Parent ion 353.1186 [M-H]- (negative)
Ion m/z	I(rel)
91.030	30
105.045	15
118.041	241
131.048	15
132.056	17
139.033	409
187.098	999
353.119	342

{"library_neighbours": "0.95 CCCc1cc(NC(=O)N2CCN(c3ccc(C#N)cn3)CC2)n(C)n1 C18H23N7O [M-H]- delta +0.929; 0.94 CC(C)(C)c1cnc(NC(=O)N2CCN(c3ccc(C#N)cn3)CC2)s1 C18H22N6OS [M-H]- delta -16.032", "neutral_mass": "354.1263", "candidate_formulas": "C13H23FN2O6S (-0.6 ppm), C24H18O3 (+0.8 ppm), C17H18N6OS (-1.1 ppm), C18H24Cl2N2O (-2.0 ppm), C10H20F5N4O2P (+4.2 ppm); 43 CHNOPSFCl formulas within 5 ppm", "formula": "C17H18N6OS", "smiles": "N#Cc1ccc(N2CCN(C(=O)Nc3nc(C4CC4)cs3)CC2)nc1", "instrument": "Orbitrap ID-X", "collision_energy": "NCE 20/30/60 merged"}
